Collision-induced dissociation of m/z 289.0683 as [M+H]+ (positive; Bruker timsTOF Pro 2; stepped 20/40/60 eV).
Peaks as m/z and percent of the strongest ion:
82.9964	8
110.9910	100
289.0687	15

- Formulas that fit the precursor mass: C10H16Cl2F2N2O (+0.9 ppm), C11H16N2O3S2 (+2.7 ppm), C8H15ClF2N4OS (-4.5 ppm), C12H17O4PS (+8.7 ppm); 54 CHNOPSFCl formulas within 10 ppm
- MolecularFormula: C11H16N2O3S2
- Label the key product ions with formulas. 110.9910 C5H3OS+; 82.9964 C4H3S+
- Structure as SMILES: CC1CN(C(=O)c2ccsc2)CCN1S(C)(=O)=O
